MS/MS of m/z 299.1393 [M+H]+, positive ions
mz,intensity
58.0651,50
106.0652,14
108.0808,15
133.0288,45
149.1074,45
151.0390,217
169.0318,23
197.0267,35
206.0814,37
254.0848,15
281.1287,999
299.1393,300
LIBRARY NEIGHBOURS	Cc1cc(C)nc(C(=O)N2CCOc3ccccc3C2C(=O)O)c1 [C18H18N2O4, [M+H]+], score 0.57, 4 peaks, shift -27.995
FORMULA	C17H18N2O3
RDBE	10
SMILES	c1cncc(CCN2CCOc3c(cccc3C(=O)O)C2)c1
NAME	4-[2-(pyridin-3-yl)ethyl]-2,3,4,5-tetrahydro-1,4-benzoxazepine-9-carboxylic acid
INSTRUMENT	Orbitrap ID-X
COLLISION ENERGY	20% (normalized)
